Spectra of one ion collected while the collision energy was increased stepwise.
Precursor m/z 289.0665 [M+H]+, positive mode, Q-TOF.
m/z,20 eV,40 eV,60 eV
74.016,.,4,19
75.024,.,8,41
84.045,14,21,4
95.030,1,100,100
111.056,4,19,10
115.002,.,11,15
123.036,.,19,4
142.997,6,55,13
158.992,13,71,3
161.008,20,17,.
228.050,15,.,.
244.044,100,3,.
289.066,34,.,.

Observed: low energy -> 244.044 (C10H11FNO3S+) base peak; high energy -> 95.030 (C6H4F+) base peak.
- What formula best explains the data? C11H13FN2O4S
- Top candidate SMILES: NC(=O)C1(O)CCN(S(=O)(=O)c2ccccc2F)C1
- Assigned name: 1-(2-fluorobenzenesulfonyl)-3-hydroxypyrrolidine-3-carboxamide
